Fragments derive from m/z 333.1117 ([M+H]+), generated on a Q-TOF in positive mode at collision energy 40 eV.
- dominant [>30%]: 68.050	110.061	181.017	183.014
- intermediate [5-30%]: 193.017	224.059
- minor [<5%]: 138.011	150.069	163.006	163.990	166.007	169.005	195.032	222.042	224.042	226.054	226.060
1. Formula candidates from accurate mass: C13H26ClFO2S2 (-0.8 ppm), C16H17ClN4O2 (+1.3 ppm), C13H21Cl2F3N2 (+3.1 ppm); 82 CHNOPSFCl formulas within 10 ppm
2. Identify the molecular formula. C16H17ClN4O2
3. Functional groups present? tertiary amine; benzene ring; pyrimidine; aryl chloride
4. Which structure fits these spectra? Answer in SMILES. Cc1noc(C)c1CN(C)Cc1nc2ccc(Cl)cc2c(=O)[nH]1
